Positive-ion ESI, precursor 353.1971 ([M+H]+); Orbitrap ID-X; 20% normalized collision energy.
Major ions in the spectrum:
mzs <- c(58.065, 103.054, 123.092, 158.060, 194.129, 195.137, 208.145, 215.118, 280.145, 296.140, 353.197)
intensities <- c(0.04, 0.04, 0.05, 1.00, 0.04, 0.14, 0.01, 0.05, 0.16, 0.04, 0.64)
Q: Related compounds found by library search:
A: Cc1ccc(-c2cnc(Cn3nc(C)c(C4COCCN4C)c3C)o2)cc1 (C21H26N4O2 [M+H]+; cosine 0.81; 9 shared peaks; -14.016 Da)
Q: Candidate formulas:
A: C12H25F5N4O2 (+0.2 ppm), C16H29FO7 (+0.3 ppm), C20H24N4O2 (-0.3 ppm), C12H26ClFN8O (-1.1 ppm), C15H25ClN8 (+2.1 ppm); 20 CHNOPSFCl formulas within 5 ppm
Q: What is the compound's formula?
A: C20H24N4O2
Q: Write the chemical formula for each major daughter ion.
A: 280.145 C17H18N3O+; 158.060 C10H8NO+; 123.092 C7H11N2+
Q: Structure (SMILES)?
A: Cc1nn(Cc2ncc(-c3ccccc3)o2)c(C)c1C1COCCN1C
Q: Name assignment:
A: 3-{3,5-dimethyl-1-[(5-phenyl-1,3-oxazol-2-yl)methyl]-1H-pyrazol-4-yl}-4-methylmorpholine
